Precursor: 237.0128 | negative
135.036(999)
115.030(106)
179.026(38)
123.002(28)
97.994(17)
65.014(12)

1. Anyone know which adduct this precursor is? [M-H]-
2. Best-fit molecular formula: C10H7FN2O2S
3. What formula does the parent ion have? C10H6FN2O2S-
4. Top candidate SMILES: O=C(O)c1ccc(Nc2nccs2)cc1F
5. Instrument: Orbitrap ID-X
6. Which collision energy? 60% (normalized)
